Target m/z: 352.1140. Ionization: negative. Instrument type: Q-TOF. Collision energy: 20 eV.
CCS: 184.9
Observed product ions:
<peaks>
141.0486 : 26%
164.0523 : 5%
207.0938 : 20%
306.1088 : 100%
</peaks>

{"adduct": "[M+HCOO]-", "neutral_mass": "307.1155", "formula": "C15H18FN3OS", "fragments": "306.1088 C15H17FN3OS-; 207.0938 C11H12FN2O-; 141.0486 C6H9N2S-", "rdbe": "8", "smiles": "Cc1ncc(C(C)NC(=O)NC(C)c2ccc(F)cc2)s1"}
